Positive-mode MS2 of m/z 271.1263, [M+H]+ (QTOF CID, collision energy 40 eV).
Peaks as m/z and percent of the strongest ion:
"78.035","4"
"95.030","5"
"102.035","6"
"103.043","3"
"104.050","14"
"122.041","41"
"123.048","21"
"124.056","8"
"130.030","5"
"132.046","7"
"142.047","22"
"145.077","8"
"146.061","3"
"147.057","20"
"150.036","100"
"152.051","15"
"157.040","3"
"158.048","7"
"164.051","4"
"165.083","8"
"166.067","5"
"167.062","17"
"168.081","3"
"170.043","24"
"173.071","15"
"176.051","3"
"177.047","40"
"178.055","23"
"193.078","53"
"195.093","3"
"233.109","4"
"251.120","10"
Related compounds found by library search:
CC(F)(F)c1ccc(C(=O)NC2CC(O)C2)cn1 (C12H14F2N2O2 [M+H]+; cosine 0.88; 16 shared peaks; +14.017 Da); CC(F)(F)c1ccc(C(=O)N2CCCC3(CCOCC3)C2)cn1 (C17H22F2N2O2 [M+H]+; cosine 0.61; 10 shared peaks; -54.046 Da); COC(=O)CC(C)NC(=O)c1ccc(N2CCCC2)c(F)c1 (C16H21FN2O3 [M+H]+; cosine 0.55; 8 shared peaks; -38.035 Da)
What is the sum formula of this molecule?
C13H16F2N2O2
What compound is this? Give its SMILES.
CC1(O)CC(NC(=O)c2ccc(C(C)(F)F)nc2)C1
